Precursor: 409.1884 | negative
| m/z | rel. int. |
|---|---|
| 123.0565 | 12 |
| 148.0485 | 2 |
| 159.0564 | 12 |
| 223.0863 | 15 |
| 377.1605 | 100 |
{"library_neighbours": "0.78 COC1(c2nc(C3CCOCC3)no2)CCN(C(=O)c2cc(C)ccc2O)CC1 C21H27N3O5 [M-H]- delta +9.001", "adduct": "[M-H]-", "neutral_mass": "410.1954", "formula": "C22H26N4O4", "fragments": "377.1605 C21H21N4O3-, 223.0863 C14H11N2O-, 159.0564 C9H7N2O-, 123.0565 C6H7N2O-", "smiles": "COC1(c2nc(C3CCOCC3)no2)CCN(C(=O)c2cccc3cc[nH]c23)CC1", "instrument": "Bruker timsTOF Pro 2", "collision_energy": "20 eV", "ccs": "223.6"}
